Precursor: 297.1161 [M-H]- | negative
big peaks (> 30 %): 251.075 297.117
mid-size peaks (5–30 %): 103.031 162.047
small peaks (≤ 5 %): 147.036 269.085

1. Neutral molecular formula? C16H15FN4O
2. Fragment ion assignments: 251.075 C14H8FN4-; 162.047 C8H5FN3-
3. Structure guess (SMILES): CCOc1ncccc1CNc1ncnc2c(F)cccc12
4. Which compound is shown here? N-[(2-ethoxypyridin-3-yl)methyl]-8-fluoroquinazolin-4-amine
5. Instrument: Bruker timsTOF Pro 2
6. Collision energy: 20 eV
7. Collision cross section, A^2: 173.4
